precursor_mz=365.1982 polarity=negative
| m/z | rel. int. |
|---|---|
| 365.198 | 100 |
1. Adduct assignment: [M-H]-
2. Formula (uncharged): C21H26N4O2
3. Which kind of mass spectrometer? Orbitrap ID-X
4. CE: NCE 20%
